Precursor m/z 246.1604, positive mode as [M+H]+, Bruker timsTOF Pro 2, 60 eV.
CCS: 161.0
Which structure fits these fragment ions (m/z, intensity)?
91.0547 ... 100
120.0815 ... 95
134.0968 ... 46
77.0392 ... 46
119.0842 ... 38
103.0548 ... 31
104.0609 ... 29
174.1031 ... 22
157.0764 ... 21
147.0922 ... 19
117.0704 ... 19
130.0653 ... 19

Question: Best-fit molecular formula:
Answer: C14H19N3O
Question: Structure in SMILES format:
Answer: c1c(C)cc(C)c(NCc2noc(CC)n2)c1C
Question: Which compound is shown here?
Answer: N-[(5-ethyl-1,2,4-oxadiazol-3-yl)methyl]-2,4,6-trimethylaniline
